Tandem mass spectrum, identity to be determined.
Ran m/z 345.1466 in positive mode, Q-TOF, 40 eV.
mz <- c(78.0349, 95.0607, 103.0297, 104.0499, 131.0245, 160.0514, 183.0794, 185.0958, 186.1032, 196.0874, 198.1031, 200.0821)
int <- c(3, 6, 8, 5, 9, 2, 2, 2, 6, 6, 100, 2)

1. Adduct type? [M+H]+
2. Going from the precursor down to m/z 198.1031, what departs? C7H5N3O
3. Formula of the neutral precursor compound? C19H16N6O
4. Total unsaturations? 15
5. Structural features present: amide, nitrile, benzene ring, pyridine, pyrrolidine
6. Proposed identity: 6-[2-(3-phenyl-1H-1,2,4-triazol-5-yl)pyrrolidine-1-carbonyl]pyridine-3-carbonitrile
7. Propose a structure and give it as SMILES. N#Cc1ccc(C(=O)N2CCCC2c2nc(-c3ccccc3)n[nH]2)nc1
